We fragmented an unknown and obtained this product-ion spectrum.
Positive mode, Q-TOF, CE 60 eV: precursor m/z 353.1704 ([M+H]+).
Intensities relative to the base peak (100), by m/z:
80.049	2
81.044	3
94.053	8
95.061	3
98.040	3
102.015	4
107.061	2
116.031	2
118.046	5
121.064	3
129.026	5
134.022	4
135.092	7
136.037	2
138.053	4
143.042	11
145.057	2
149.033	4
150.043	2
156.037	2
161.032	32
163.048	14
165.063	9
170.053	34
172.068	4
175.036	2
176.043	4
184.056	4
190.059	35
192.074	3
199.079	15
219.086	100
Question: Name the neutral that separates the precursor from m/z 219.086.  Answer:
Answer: C8H10N2
Question: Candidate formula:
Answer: C16H19F3N6
Question: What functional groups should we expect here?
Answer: aniline nitrogen, imidazole, pyrimidine, trifluoromethyl
Question: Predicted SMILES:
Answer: CN(C)c1cc(C(F)(F)F)nc(N2CCc3c(ncn3C3CC3)C2)n1
Question: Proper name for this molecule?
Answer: 2-{1-cyclopropyl-1H,4H,5H,6H,7H-imidazo[4,5-c]pyridin-5-yl}-N,N-dimethyl-6-(trifluoromethyl)pyrimidin-4-amine
